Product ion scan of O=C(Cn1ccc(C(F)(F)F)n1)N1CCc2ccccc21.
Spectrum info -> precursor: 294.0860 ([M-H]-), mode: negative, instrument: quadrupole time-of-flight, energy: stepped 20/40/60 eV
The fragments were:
big peaks, over 30% at m/z 175.0126 [C6H2F3N2O-] 116.0506 [C8H6N-] 294.0866 [C14H11F3N3O-].
mid-size peaks, 5 to 30% at m/z 118.0670.
small peaks, up to 5% at m/z 99.0062 68.9971 [CF3-].
CCS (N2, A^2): 163.9
